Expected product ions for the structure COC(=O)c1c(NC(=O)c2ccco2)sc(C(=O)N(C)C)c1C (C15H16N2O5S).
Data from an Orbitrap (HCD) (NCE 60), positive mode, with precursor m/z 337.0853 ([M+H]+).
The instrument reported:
72.0439:94[C3H6NO+] 95.0122:100[C5H3O2+] 191.9747:2 204.0113:3[C10H6NO2S+] 232.0064:2[C11H6NO3S+] 260.0012:27[C12H6NO4S+]
